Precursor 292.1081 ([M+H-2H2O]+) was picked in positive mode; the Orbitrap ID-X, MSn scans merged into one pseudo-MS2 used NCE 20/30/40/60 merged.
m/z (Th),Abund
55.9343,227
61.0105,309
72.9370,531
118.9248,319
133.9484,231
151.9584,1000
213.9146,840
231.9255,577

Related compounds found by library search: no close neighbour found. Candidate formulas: C17H17N3O4 (+0.1 ppm), C10H17N9O2S (-2.0 ppm), C9H21N5O6S (+2.1 ppm); 27 CHNOPSFCl formulas within 5 ppm. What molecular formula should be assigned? C17H17N3O4.
